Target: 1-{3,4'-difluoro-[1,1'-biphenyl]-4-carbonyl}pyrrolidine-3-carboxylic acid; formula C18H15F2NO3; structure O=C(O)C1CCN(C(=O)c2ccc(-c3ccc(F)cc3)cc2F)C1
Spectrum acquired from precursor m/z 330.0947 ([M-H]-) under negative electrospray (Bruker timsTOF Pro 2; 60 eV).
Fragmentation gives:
intense: 119.0298 169.0458
moderate: 143.0300
faint: 149.0394
CCS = 185.7
